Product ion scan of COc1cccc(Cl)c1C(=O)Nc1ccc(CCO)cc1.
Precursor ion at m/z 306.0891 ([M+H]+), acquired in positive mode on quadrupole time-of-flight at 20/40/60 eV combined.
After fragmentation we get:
- abundant, above 30% of base peak: 169.006
- less abundant, 5-30%: 306.090 / 153.982 / 125.987 / 111.000
- low abundance, below 5%: 288.079 / 138.996 / 77.039 / 75.023
Ion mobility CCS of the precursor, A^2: 170.4
